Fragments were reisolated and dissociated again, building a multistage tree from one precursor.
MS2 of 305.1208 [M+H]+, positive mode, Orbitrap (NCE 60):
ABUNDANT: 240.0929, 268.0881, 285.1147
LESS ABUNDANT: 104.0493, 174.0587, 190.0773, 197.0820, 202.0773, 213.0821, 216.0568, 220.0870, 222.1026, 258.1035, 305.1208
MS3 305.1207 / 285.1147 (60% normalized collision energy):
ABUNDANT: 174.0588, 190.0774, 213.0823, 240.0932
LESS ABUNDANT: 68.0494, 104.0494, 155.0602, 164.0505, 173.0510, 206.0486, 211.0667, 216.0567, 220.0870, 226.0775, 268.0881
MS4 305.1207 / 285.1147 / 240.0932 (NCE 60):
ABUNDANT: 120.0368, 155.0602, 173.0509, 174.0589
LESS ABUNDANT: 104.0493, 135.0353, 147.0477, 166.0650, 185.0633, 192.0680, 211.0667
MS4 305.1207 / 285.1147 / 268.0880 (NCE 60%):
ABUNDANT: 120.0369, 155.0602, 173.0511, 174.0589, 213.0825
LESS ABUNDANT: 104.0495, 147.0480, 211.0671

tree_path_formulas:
C15H15F2N4O+, minus FH gives C15H14FN4O+, minus CH3NO gives C14H11FN3+
C15H15F2N4O+, minus FH gives C15H14FN4O+, minus H3N gives C15H11FN3O+
1. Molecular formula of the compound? C15H14F2N4O
2. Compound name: 3-fluoro-1-(5-fluoro-6-phenylpyrimidin-4-yl)pyrrolidine-3-carboxamide
3. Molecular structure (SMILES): NC(=O)C1(F)CCN(c2ncnc(-c3ccccc3)c2F)C1
